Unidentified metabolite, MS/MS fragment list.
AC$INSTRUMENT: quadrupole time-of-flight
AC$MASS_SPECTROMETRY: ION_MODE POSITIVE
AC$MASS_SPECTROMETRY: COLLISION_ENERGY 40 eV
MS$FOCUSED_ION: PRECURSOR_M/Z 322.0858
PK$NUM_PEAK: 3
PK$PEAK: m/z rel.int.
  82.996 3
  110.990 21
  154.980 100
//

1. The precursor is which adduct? [M+H]+
2. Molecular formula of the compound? C14H15N3O4S
3. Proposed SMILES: C1CC(c2nc(C)no2)CCN1C(=O)c1ccc(C(=O)O)s1
